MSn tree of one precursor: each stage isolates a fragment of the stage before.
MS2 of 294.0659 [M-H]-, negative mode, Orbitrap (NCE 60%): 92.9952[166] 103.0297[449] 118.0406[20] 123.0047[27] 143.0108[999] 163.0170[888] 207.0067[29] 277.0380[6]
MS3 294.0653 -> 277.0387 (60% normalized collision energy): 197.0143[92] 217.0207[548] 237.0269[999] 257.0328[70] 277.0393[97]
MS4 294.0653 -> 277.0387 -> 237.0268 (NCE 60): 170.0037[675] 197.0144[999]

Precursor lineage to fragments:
C14H8F4N3- -(H3N)-> C14H5F4N2- -(F2H2)-> C14H3F2N2-
{"formula": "C14H9F4N3", "smiles": "N#Cc1ccc(NCc2cc(F)cc(C(F)(F)F)c2)cn1", "name": "5-({[3-fluoro-5-(trifluoromethyl)phenyl]methyl}amino)pyridine-2-carbonitrile"}
